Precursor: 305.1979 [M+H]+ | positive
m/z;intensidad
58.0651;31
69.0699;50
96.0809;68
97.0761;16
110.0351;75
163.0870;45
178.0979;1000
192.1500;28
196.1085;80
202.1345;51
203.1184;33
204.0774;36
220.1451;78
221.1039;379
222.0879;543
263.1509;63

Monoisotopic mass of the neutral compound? 304.1899
Formula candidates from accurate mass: C16H24N4O2 (+2.3 ppm), C14H29N2O3P (-3.1 ppm), C15H29ClN2O2 (-3.7 ppm), C16H32OS2 (+3.8 ppm); 6 CHNOPSFCl formulas within 5 ppm
Suggest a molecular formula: C16H24N4O2
Class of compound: Imidazopyrimidines / Purines and purine derivatives
Can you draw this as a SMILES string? CCCn1c(=O)c2[nH]c(C3CCCC3)nc2n(CCC)c1=O
MS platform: Orbitrap ID-X
Energy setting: NCE 60%
